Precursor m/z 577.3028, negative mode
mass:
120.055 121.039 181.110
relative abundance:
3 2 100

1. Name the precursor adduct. [2M-H]-
2. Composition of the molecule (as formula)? C14H19N5O2
3. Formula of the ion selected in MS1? C28H37N10O4-
4. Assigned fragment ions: 181.110 C8H13N4O-
5. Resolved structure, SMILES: Cc1c[nH]cc1C(=O)N(C)CC1OCCC1c1ncn[nH]1
6. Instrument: Bruker timsTOF Pro 2
7. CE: 60 eV
8. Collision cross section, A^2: 233.5
